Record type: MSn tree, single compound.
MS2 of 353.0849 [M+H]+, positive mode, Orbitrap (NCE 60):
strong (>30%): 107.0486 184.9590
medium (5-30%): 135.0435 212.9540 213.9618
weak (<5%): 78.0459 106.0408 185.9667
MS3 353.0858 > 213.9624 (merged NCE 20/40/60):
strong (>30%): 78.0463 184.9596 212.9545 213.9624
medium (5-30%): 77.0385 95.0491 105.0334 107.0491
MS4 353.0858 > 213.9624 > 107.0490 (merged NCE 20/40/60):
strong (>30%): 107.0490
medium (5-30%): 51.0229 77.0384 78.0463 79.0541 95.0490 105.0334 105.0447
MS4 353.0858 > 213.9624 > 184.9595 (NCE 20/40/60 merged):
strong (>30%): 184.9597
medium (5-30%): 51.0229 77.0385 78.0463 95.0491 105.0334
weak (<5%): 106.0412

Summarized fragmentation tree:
C16H22BrN2O2+ -(C8H15N2)-> C8H7BrO2+ -(CHO)-> C7H6BrO+
Chemical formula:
C16H21BrN2O2
Write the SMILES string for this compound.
C1CCCCC1NCc1cc(Br)c(OCC#N)c(OC)c1
